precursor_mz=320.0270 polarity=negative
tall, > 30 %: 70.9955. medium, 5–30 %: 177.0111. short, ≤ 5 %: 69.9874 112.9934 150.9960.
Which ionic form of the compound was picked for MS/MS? [M-H]-
What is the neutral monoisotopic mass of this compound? 321.0339
Assigned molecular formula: C14H12ClN3O2S
Functional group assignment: amide, benzene ring, furan, aryl chloride
Putative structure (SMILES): Cc1nnsc1C(=O)NC(C)c1cc2cc(Cl)ccc2o1
MS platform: Bruker timsTOF Pro 2
CE: 40 eV
Collision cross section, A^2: 185.3
